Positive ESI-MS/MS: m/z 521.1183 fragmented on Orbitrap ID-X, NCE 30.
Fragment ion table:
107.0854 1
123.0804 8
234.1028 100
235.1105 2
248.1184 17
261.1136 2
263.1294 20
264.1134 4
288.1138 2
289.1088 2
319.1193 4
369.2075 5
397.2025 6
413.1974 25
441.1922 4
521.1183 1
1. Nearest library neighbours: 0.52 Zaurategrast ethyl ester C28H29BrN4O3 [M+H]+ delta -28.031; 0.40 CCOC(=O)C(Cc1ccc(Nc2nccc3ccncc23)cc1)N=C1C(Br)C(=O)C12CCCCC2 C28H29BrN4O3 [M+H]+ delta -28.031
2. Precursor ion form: [M+H]+
3. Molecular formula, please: C26H25BrN4O3
4. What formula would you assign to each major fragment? 413.1974 C25H25N4O2+; 263.1294 C16H15N4+; 248.1184 C16H14N3+; 234.1028 C15H12N3+; 123.0804 C8H11O+
5. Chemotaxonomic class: Amino acids, peptides, and analogues
6. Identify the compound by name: Zaurategrast
7. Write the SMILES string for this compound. O=C(O)C(Cc1ccc(Nc2nccc3ccncc23)cc1)NC1=C(Br)C(=O)C12CCCCC2
